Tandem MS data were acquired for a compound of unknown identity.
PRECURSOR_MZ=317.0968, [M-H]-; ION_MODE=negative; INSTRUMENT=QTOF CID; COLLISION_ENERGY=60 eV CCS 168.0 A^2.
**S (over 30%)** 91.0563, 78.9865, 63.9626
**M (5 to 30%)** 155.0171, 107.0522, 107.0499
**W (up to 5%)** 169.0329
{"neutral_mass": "318.1038", "formula": "C16H18N2O3S", "groups": "amide, benzene ring, pyridine", "smiles": "Cc1ccc(S(=O)(=O)CC(C)NC(=O)c2ccncc2)cc1"}
